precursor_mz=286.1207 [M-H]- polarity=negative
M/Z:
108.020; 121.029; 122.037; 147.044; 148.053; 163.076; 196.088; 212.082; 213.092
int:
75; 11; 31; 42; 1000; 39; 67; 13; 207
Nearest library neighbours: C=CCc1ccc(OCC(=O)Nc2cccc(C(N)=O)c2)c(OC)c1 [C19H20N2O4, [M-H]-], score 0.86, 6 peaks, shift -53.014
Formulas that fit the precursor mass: C12H18FN3O4 (-0.5 ppm), C15H17N3O3 (+3.4 ppm), C11H21F3NO2P (+6.2 ppm), C9H18N7O2P (+7.0 ppm); 27 CHNOPSFCl formulas within 10 ppm
Best-fit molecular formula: C15H17N3O3
Please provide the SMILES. C=CCc1ccc(OCC(=O)Nc2cc[nH]n2)c(OC)c1
Instrument: Bruker timsTOF Pro 2
Energy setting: 40 eV
Collision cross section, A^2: 172.0
